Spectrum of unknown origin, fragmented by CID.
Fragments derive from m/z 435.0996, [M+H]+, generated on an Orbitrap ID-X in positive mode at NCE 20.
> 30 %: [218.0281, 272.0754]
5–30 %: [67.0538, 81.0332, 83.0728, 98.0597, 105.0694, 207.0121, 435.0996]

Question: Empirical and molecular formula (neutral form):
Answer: C18H18F4N2O4S
Question: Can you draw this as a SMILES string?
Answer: COc1ccc(F)cc1S(=O)(=O)N1CCC(COc2cccc(C(F)(F)F)n2)C1
